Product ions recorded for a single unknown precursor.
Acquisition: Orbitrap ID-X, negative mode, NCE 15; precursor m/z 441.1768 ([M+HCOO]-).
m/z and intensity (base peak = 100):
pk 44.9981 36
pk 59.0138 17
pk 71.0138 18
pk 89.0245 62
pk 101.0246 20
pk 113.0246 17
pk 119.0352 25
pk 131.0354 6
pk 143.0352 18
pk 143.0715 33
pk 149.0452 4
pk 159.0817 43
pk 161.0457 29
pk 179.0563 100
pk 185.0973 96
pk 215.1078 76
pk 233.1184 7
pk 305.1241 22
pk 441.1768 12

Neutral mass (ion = [M+HCOO]-): 441.1768 - 44.9982 = 396.1786 Da.
My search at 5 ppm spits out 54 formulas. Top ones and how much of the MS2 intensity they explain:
C15H25N8O3P -0.3 ppm, 99%
C20H28O8 +0.5 ppm, 99%
C16H25ClN8O2 -0.8 ppm, 99%
C14H21FN10O3 +1.0 ppm, 99%
C17H20N10O2 +3.9 ppm, 99%
Coverage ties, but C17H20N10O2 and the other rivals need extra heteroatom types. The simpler C20H28O8 is right (+0.5 ppm; RDBE 7).
Annotated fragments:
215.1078 C14H15O2-, loss of C7H14O8
185.0973 C13H13O-, loss of C8H16O9
179.0563 C6H11O6-, loss of C15H18O4
159.0817 C11H11O-, loss of C10H18O9
143.0715 C7H11O3-, loss of C14H18O7
89.0245 C3H5O3-, loss of C18H24O7
44.9981 CHO2-, loss of C20H28O8
Fragment-to-structure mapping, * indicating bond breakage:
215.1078 *C(C=CCCCO)C(O)C#CC#CC=CC
185.0973 *CCC=CC(*)C(O)C#CC#CC=CC
179.0563 *OC1OC(CO)C(O)C(O)C1O
159.0817 *C=CC(*)C(O)C#CC#CC=CC
Classification: Fatty Acyls
Most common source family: Campanulaceae
Taken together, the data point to Lobetyolin (C20H28O8; CC=CC#CC#CC(O)C(C=CCCCO)OC1OC(CO)C(O)C(O)C1O).
